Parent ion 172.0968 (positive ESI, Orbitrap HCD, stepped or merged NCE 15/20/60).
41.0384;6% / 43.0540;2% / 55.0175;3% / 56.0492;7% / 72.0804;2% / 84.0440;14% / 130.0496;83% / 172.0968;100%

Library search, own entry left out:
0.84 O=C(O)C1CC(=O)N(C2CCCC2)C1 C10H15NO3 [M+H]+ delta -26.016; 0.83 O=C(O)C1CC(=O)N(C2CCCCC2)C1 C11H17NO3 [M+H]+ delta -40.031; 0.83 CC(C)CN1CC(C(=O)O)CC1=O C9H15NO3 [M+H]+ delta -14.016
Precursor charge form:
[M+H]+
Best-fit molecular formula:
C8H13NO3
Give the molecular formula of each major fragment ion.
130.0496 C5H8NO3+; 84.0440 C4H6NO+; 56.0492 C3H6N+
Identify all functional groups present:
carboxylic acid; lactam
Deduced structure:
OC(=O)C1CC(=O)N(C(C)C)C1
